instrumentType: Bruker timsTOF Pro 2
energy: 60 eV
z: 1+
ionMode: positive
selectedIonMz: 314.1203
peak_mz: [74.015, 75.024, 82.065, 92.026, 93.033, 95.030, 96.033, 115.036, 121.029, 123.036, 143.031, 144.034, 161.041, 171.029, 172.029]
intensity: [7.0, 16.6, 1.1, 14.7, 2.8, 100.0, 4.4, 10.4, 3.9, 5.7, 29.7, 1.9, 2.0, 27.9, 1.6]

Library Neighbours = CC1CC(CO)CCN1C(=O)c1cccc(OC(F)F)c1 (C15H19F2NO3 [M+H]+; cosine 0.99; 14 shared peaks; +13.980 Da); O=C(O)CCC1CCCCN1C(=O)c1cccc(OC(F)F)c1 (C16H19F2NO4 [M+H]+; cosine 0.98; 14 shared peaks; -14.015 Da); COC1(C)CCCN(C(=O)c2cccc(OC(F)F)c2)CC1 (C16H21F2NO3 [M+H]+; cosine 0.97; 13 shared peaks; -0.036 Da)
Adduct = [M+H]+
Formula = C15H17F2NO4
Fragments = 143.031 C7H5F2O+, 95.030 C6H4F+, 92.026 C6H4O+
Groups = ester, amide, methoxy, benzene ring, piperidine
Smiles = COC(=O)C1CCN(C(=O)c2cccc(OC(F)F)c2)CC1
